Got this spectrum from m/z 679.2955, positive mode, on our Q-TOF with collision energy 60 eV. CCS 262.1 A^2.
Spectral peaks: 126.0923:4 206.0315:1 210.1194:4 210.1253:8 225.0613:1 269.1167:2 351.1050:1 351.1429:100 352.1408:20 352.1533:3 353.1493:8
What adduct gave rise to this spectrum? [2M+Na]+
Formula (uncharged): C17H20N4O3
List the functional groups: tertiary amine, nitrile, benzene ring, morpholine
Give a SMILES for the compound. Cc1nnc(C2CN(CCOc3ccccc3C#N)CC(C)O2)o1
